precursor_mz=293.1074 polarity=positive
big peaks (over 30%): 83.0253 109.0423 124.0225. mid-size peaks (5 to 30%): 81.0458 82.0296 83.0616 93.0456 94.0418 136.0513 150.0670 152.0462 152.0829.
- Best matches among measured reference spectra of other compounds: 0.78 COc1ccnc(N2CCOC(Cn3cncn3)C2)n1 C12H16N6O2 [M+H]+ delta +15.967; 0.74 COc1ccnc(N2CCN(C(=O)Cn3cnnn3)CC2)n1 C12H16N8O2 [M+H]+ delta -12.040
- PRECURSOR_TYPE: [M+H]+
- Formula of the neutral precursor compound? C13H16N4O2S
- Structure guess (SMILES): COc1ccnc(N2CCOC(c3nc(C)cs3)C2)n1
- What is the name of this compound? 4-(4-methoxypyrimidin-2-yl)-2-(4-methyl-1,3-thiazol-2-yl)morpholine
- Which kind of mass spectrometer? Bruker timsTOF Pro 2
- CE: 60 eV
- CCS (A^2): 159.6
